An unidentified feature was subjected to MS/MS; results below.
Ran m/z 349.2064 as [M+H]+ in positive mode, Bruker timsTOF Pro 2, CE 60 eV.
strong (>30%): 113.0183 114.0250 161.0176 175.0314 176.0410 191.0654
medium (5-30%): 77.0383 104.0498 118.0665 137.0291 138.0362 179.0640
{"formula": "C18H28N4OS", "name": "N-({3-cyclopropyl-6-methylimidazo[2,1-b][1,3]thiazol-5-yl}methyl)-1-(2-methoxyethyl)piperidin-4-amine", "smiles": "COCCN1CCC(NCc2c(C)nc3scc(C4CC4)n23)CC1"}
